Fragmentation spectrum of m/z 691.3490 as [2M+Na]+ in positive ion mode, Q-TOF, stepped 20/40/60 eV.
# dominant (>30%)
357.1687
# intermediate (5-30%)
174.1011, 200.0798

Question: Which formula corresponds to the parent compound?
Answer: C20H22N4O
Question: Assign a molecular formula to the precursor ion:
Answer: C40H44N8NaO2+
Question: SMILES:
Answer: O=C(NCc1ccc2ccccc2c1)NCc1cn2c(n1)CCCC2
